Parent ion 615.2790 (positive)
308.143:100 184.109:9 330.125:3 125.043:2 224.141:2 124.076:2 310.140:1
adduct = [2M+H]+
formula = C15H21N3O2S
fragments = 308.143 C15H22N3O2S+, 184.109 C8H14N3O2+
smiles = CCC(NC(=O)NC1CC(=O)N(C2CC2)C1)c1cccs1
instrument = Bruker timsTOF Pro 2
collision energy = 20 eV
ccs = 238.7
